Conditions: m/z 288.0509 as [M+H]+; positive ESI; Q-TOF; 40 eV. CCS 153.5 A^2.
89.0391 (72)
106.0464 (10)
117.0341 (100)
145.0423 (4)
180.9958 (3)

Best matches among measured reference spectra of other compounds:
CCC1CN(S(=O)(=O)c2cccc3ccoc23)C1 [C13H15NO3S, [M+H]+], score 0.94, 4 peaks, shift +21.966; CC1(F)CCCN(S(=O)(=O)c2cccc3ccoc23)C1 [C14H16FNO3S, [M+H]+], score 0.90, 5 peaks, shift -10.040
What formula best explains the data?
C12H11F2NO3S
Which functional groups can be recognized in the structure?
sulfonamide, benzene ring, pyrrolidine, furan
What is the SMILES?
O=S(=O)(c1cccc2ccoc12)N1CC(F)C(F)C1
